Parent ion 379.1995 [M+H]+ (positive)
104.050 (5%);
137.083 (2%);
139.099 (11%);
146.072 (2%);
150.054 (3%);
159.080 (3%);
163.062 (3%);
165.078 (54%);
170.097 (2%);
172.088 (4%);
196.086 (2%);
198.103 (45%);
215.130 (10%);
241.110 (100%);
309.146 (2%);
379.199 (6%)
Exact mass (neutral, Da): 378.1917. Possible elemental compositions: C23H29ClF2 (-1.0 ppm), C19H22N8O (+1.5 ppm), C21H28F2N2S (-5.0 ppm), C23H26N2O3 (-5.6 ppm), C15H30ClF3N2O3 (+6.7 ppm); 65 CHNOPSFCl formulas within 10 ppm. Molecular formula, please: C19H22N8O. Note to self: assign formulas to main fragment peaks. 241.110 C13H13N4O+; 215.130 C12H15N4+; 198.103 C12H12N3+; 165.078 C7H9N4O+; 139.099 C6H11N4+. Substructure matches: urea, benzene ring, pyrimidine. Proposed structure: CN(C)c1ncc(NC(=O)NC2CCc3nnc(-c4ccccc4)n3C2)cn1. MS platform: Bruker timsTOF Pro 2. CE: 40 eV. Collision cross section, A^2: 196.4.
